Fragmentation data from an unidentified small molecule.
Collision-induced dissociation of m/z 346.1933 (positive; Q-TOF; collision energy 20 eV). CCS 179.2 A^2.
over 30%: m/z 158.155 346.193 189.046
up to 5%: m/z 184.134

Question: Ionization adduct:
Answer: [M+H]+
Question: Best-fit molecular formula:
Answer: C19H24FN3O2
Question: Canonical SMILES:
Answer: CCCN(CC1CCCCO1)C(=O)c1c[nH]nc1-c1ccccc1F
